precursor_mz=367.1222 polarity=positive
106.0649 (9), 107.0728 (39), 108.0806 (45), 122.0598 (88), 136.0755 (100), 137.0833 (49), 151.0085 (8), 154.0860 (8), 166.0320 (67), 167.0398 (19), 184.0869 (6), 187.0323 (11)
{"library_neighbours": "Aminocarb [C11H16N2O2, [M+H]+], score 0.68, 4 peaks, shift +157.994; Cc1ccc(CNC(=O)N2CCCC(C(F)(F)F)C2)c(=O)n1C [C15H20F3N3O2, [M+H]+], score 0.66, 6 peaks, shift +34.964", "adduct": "[M+H]+", "candidate_formulas": "C19H18N4O2S (-0.3 ppm), C15H24Cl2F4O (+2.4 ppm), C12H21F3O9 (+3.2 ppm), C18H22O6S (+3.3 ppm), C17H23N2O3PS (-4.9 ppm); 58 CHNOPSFCl formulas within 5 ppm", "formula": "C19H18N4O2S", "fragments": "167.0398 C8H9NOS+; 166.0320 C8H8NOS+; 137.0833 C8H11NO+; 136.0755 C8H10NO+; 122.0598 C7H8NO+; 108.0806 C7H10N+; 107.0728 C7H9N+; 106.0649 C7H8N+", "smiles": "COc1ccnc(C[S+]([O-])c2nc3ccc(-n4cccc4)cc3[nH]2)c1C", "instrument": "Orbitrap ID-X", "collision_energy": "60% (normalized)"}
